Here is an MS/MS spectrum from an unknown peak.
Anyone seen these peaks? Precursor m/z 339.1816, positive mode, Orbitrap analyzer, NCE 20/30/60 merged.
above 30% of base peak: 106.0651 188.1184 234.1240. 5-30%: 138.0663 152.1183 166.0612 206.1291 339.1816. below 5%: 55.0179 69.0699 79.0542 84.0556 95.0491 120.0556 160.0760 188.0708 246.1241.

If [M+H]+ is correct, the neutral compound is 339.1816 - 1.0073 = 338.1743 Da.
Q: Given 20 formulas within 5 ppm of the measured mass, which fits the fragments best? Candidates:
C19H22N4O2 +0.1 ppm, 100%
C10H24FN8O2P -0.2 ppm, 97%
C9H20F2N10O2 +1.3 ppm, 97%
C12H22N10S -1.9 ppm, 86%
C16H23FN4O3 -3.2 ppm, 100%
Tied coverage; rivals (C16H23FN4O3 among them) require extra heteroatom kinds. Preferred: C19H22N4O2, +0.1 ppm, RDBE 11.
Fragments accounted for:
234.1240 C12H16N3O2+, loss of C7H7N
206.1291 C11H16N3O+, loss of C8H7NO
188.1184 C11H14N3+, loss of C8H9NO2
138.0663 C6H8N3O+, loss of C13H15NO
106.0651 C7H8N+, loss of C12H15N3O2
We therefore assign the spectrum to O=C(Nc1cc(C2CCCC2)[nH]n1)C1CC(=O)N(c2ccccc2)C1, a compound of formula C19H22N4O2.
The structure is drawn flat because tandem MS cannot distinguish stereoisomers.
